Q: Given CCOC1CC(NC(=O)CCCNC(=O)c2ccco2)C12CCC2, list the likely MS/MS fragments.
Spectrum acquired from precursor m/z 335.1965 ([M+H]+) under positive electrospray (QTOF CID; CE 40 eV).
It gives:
≤ 5 % at m/z 67.0546 [C5H7+], 86.0603 [C4H8NO+], 110.0967 [C7H12N+], 111.0808 [C7H11O+].
5–30 % at m/z 77.0390 [C6H5+], 91.0544 [C7H7+], 93.0702 [C7H9+].
> 30 % at m/z 95.0130 [C5H3O2+].
